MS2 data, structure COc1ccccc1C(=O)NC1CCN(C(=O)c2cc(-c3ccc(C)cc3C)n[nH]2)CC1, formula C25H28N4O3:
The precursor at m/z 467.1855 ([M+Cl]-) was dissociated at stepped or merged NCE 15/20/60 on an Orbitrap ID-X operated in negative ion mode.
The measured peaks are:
strong (>30%): 431.208 [C25H27N4O3-] 93.034
medium (5-30%): 190.086
